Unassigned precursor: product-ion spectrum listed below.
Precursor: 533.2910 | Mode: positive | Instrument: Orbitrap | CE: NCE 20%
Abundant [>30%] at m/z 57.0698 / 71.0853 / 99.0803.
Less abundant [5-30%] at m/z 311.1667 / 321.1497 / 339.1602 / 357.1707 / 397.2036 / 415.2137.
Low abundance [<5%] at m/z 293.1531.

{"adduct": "[M+H]+", "formula": "C30H41FO7", "name": "Triamcinolone hexacetonide", "smiles": "CC(C)(C)CC(=O)OCC(=O)C12OC(C)(C)OC1CC1C3CCC4=CC(=O)C=CC4(C)C3(F)C(O)CC12C"}
